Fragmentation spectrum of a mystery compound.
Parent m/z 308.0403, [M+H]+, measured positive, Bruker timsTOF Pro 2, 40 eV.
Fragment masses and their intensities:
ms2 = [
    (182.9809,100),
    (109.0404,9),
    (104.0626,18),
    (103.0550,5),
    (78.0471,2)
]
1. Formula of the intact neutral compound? C13H14BrN3O
2. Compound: N-[(5-bromo-2-methylphenyl)methyl]-1-methyl-1H-pyrazole-4-carboxamide
3. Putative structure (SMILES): O=C(NCc1cc(Br)ccc1C)c1cnn(C)c1
